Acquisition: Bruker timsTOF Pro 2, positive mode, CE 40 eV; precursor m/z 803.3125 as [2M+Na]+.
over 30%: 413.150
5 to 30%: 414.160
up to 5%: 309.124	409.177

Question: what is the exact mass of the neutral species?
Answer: 390.1613
Question: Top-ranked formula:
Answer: C20H26N2O4S
Question: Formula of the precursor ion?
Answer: C40H52N4NaO8S2+
Question: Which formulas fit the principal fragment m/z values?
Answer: 413.150 C20H26N2NaO4S+
Question: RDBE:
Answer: 9
Question: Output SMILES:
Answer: N1(C(=O)c2cc(S(N)(=O)=O)cc(C)c2C)CCCCCC1c1ccc(C)o1
